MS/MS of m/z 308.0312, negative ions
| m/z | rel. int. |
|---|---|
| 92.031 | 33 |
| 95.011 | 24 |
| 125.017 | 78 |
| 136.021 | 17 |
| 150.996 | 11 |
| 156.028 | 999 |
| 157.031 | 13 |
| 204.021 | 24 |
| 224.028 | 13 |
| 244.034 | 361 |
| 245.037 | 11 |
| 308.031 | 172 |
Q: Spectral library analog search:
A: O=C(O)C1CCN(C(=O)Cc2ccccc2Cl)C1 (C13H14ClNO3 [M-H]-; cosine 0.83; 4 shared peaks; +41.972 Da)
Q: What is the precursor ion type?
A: [M-H]-
Q: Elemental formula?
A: C12H11ClF3NO3
Q: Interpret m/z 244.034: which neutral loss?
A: CHFO2
Q: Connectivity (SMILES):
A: O=C(O)CC(NC(=O)Cc1cccc(Cl)c1)C(F)(F)F
Q: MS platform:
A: Bruker timsTOF Pro 2
Q: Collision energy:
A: 20 eV
Q: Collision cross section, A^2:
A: 164.4
